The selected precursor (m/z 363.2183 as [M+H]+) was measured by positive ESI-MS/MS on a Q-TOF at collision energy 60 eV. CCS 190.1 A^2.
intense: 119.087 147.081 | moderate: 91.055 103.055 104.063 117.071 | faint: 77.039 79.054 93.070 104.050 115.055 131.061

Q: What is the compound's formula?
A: C22H26N4O
Q: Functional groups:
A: amide; tertiary amine; benzene ring; piperazine; imidazole
Q: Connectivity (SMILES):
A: n1c(CN2CCN(C(=O)c3c(C)cc(C)cc3C)CC2)[nH]c2ccccc12
